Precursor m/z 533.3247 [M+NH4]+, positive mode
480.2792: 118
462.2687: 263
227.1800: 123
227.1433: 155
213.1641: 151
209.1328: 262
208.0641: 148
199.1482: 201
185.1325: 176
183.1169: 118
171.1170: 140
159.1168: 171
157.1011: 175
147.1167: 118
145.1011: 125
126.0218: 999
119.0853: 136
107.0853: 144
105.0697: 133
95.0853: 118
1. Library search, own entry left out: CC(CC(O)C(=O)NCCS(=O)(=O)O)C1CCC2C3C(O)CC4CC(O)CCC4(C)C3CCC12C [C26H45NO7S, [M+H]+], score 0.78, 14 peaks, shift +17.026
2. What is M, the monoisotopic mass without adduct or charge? 515.2917
3. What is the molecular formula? C26H45NO7S
4. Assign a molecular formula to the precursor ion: C26H49N2O7S+
5. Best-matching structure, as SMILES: CC(CCC(=O)NCCS(=O)(=O)O)C1CCC2C3C(O)CC4CC(O)CCC4(C)C3CC(O)C12C
6. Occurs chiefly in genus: Homo
7. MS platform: Orbitrap ID-X
8. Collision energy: stepped or merged NCE 15/20/60
